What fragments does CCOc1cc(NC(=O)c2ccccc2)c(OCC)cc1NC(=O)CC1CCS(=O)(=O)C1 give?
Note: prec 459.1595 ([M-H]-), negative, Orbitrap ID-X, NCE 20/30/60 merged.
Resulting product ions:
63.9617 61
64.9695 28
137.0346 18
138.0186 8
163.0137 12
164.0215 8
225.0655 9
241.0603 100
242.0680 30
268.0472 14
283.9908 29
401.0792 19
402.0870 19
459.1571 48
